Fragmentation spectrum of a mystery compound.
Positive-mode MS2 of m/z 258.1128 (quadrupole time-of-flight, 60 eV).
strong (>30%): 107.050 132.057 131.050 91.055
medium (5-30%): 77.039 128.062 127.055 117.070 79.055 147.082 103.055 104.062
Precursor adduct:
[M+H]+
Q: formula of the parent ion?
C15H16NO3+
Write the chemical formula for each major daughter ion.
132.057 C9H8O+; 131.050 C9H7O+; 107.050 C7H7O+
Any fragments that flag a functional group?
91.055 = benzyl/tropylium; 77.039 = phenyl
Which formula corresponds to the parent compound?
C15H15NO3
Rings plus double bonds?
9
Substructure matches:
amide, phenol, benzene ring, furan
Structure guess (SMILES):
O=C(NC1CCCc2c(O)cccc21)c1ccoc1
